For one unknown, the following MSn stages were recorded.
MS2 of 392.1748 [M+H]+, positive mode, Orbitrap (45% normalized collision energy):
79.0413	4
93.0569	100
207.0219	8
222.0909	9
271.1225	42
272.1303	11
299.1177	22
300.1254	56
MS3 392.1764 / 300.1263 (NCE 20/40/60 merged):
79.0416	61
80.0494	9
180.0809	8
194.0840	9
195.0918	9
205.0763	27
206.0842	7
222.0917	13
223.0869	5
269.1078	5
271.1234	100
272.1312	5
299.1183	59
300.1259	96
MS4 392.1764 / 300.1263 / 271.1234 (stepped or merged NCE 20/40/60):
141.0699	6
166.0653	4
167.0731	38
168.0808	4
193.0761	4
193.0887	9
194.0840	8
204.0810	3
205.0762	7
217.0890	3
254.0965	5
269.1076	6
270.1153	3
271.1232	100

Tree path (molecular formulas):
C26H22N3O+, minus C6H6N gives C20H16N2O+, minus CHO gives C19H15N2+
State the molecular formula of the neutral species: C26H21N3O. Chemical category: Organoheterocyclic compounds > Indoles and derivatives. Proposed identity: Linopirdine. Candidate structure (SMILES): O=C1N(c2ccccc2)c2ccccc2C1(Cc1ccncc1)Cc1ccncc1.
